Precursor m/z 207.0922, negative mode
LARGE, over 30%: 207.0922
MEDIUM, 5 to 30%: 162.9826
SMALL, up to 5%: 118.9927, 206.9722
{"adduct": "[M-H]-", "neutral_mass": "208.1000", "formula": "C14H12N2", "instrument": "Orbitrap ID-X", "collision_energy": "NCE 20%"}
